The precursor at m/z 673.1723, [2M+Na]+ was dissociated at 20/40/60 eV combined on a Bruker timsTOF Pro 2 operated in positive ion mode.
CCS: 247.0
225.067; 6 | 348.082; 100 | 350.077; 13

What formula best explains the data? C14H19N3O2S2.
